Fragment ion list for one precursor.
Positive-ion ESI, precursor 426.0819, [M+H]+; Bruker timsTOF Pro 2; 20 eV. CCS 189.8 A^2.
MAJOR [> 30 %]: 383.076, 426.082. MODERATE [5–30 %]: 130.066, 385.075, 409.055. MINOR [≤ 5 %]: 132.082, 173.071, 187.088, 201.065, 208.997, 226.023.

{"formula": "C21H20BrN3O2", "smiles": "n1(CC(=O)N2CCCC2c2cccc(Br)c2)cc(C(N)=O)c2ccccc21"}
